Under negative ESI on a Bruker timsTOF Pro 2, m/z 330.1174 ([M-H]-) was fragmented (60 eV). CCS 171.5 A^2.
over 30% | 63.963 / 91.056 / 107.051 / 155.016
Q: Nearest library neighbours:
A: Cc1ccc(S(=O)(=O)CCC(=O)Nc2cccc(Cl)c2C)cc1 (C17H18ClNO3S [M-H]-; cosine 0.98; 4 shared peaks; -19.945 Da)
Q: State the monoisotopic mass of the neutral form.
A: 331.1242
Q: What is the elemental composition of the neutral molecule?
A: C18H21NO3S
Q: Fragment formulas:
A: 155.016 C7H7O2S-, 91.056 C7H7-, 63.963 O2S-
Q: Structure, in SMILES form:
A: CCc1ccccc1NC(=O)CCS(=O)(=O)c1ccc(C)cc1
